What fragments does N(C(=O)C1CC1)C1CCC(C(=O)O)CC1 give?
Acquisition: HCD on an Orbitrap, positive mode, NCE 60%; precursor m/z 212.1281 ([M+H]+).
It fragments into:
41.038 [113]; 43.018 [25]; 43.054 [63]; 44.013 [260]
53.038 [47]; 55.054 [25]; 69.033 [164]; 79.054 [285]
81.070 [999]; 83.085 [21]; 86.060 [50]; 126.091 [140]
